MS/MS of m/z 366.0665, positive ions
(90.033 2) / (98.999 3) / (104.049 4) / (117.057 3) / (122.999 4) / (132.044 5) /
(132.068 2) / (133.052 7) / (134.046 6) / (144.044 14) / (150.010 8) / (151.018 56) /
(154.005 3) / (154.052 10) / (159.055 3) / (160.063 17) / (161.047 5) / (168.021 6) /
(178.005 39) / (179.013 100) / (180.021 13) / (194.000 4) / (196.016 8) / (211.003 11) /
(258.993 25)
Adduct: [M+H]+
Neutral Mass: 365.0601
Formula: C16H16ClN3O3S
Fragments: 258.993 C9H8ClN2O3S+, 180.021 C9H7ClNO+, 178.005 C9H5ClNO+, 150.010 C8H5ClN+, 144.044 C9H6NO+
Name: BIDD:GT0410
Smiles: Cc1ccccc1N1C(=O)c2cc(S(N)(=O)=O)c(Cl)cc2NC1C
Instrument: Orbitrap ID-X
Collision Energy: NCE 60%
